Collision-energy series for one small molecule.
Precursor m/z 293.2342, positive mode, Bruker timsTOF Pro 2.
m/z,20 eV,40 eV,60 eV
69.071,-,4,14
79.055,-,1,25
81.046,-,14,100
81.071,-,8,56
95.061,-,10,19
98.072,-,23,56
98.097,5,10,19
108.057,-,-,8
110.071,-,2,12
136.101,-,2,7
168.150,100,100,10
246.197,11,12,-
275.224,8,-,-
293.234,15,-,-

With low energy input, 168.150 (C9H18N3+) is the prominent product ion; with high energy input, 81.046 (C4H5N2+) is.
By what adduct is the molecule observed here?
[M+H]+
Peak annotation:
246.197 C15H24N3+; 168.150 C9H18N3+; 110.071 C5H8N3+; 98.097 C6H12N+; 98.072 C4H8N3+; 95.061 C5H7N2+; 81.071 C6H9+; 81.046 C4H5N2+
Formula:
C16H28N4O
Molecular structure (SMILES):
Cc1c(NC(=O)C2(CN)CCCC2)cnn1CCC(C)C
Proposed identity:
1-(aminomethyl)-N-[5-methyl-1-(3-methylbutyl)-1H-pyrazol-4-yl]cyclopentane-1-carboxamide
